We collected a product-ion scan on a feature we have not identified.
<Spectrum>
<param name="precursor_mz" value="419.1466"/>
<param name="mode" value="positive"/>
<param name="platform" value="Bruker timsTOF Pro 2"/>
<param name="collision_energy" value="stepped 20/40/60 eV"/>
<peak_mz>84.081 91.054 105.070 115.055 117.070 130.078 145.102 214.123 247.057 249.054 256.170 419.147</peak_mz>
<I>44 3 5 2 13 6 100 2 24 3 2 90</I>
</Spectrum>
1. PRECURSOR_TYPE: [M+H]+
2. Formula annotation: C21H26N2O3S2
3. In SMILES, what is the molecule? O=S(=O)(NC1CCN(C(=O)Cc2ccc3c(c2)CCCC3)CC1)c1cccs1
